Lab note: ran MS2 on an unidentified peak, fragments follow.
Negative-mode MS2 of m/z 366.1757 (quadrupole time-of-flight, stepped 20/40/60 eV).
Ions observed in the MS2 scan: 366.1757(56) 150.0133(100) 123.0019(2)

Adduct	[M-H]-
Fragments	150.0133 C6H4N3S-
Formula	C20H25N5S
Smiles	CCN1CCN(Cc2ccccc2CNc2ncnc3sccc23)CC1
Name	N-({2-[(4-ethylpiperazin-1-yl)methyl]phenyl}methyl)thieno[2,3-d]pyrimidin-4-amine
